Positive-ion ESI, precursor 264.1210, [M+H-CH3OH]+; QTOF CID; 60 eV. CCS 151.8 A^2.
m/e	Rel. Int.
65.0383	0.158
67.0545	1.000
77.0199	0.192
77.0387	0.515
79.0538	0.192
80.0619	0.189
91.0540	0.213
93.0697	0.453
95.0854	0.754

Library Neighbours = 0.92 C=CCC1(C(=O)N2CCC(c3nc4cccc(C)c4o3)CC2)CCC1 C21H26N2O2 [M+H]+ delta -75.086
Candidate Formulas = C13H20F3NO3 (+1.4 ppm), C11H17N7O3 (+2.2 ppm), C16H22FNOS (-2.3 ppm), C8H21N7O3S (-9.2 ppm), C11H19F6NO (+9.7 ppm); 22 CHNOPSFCl formulas within 10 ppm
Formula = C13H20F3NO3
Fragments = 95.0854 C7H11+, 77.0387 C6H5+, 67.0545 C5H7+
Groups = ester, amide, methoxy, trifluoromethyl
Name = methyl 2-(4,4,4-trifluorobutanamido)cycloheptane-1-carboxylate
Smiles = COC(=O)C1CCCCCC1NC(=O)CCC(F)(F)F
